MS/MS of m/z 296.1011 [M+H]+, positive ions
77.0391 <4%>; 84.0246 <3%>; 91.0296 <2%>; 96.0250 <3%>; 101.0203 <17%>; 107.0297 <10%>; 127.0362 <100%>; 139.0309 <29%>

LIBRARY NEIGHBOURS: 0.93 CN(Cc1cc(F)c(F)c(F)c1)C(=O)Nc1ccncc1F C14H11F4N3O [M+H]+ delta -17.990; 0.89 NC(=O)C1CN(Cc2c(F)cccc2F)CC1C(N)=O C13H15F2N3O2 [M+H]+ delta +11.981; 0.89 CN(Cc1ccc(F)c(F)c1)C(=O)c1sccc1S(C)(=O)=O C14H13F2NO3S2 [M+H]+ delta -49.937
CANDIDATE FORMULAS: C14H12F3N3O (+2.0 ppm), C13H17ClF3NO (-4.2 ppm), C16H13N3O3 (-6.3 ppm), C11H13N5O5 (+7.3 ppm); 38 CHNOPSFCl formulas within 10 ppm
FORMULA: C14H12F3N3O
DIAGNOSTIC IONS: 77.0391 = phenyl
SMILES: CN(Cc1ccc(F)c(F)c1)C(=O)Nc1ccncc1F
INSTRUMENT: Bruker timsTOF Pro 2
COLLISION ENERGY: 60 eV
CCS: 165.8
